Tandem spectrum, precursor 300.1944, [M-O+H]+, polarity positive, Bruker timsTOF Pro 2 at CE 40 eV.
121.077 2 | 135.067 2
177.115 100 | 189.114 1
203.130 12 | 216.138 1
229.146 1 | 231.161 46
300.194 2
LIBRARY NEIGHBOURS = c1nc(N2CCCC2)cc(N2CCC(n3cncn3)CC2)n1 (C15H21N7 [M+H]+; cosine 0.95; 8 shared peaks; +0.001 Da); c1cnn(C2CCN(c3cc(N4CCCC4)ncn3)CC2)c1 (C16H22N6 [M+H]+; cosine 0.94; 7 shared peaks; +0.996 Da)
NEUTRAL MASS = 315.1834
FORMULA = C19H25NO3
SMILES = OC1CN(C(=O)C2(Cc3cccc(OC)c3)CC3CCC2C3)C1
